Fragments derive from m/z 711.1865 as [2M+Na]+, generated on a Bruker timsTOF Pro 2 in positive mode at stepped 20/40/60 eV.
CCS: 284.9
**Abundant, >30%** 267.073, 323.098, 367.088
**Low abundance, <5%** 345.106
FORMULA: C15H15F3N2O4
PRECURSOR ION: C30H30F6N4NaO8+
